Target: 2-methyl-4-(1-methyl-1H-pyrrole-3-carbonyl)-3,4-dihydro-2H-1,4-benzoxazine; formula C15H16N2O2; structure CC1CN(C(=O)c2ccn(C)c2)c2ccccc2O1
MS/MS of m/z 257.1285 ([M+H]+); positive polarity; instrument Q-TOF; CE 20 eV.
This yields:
strong (>30%): 108.0449 [C6H6NO+] 176.0716 [C10H10NO2+] 148.0765 [C9H10NO+]
medium (5-30%): 257.1294 [C15H17N2O2+]
weak (<5%): 134.0605 [C8H8NO+] 120.0452 [C7H6NO+]
Collision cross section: 155.5
